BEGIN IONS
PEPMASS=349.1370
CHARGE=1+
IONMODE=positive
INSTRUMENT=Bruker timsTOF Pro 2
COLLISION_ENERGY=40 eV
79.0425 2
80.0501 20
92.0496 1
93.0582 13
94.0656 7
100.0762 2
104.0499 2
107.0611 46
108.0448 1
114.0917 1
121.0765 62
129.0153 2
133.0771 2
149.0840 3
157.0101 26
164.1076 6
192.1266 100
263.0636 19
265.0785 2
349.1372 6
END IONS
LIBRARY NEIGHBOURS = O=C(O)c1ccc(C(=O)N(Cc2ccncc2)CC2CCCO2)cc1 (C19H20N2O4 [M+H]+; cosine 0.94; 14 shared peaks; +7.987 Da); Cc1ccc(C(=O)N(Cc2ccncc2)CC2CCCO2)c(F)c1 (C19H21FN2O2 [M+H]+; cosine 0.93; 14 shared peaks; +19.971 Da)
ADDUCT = [M+H]+
FORMULA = C18H18F2N2O3
FRAGMENTS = 263.0636 C13H9F2N2O2+, 157.0101 C7H3F2O2+, 121.0765 C7H9N2+
NAME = 3,5-difluoro-4-hydroxy-N-[(oxolan-2-yl)methyl]-N-[(pyridin-4-yl)methyl]benzamide
SMILES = O=C(c1cc(F)c(O)c(F)c1)N(Cc1ccncc1)CC1CCCO1
